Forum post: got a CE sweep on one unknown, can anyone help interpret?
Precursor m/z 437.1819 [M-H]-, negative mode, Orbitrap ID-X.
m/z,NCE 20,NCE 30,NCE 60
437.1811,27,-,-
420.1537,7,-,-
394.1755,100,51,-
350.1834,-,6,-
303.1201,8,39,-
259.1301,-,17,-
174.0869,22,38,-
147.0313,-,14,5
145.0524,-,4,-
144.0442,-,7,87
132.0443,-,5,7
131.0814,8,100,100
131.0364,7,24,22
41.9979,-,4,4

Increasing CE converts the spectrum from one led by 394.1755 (C22H24N3O4-) to one led by 131.0814 (C5H11N2O2-).
Fragmentation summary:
394.1755 C22H24N3O4-; 303.1201 C15H17N3O4-; 174.0869 C6H12N3O3-; 131.0814 C5H11N2O2-
What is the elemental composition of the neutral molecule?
C23H26N4O5
Compound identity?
EiM08-11065
Suggested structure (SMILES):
NC(=O)NCCCC(NC(=O)Cn1ccc2cc(OCc3ccccc3)ccc21)C(=O)O
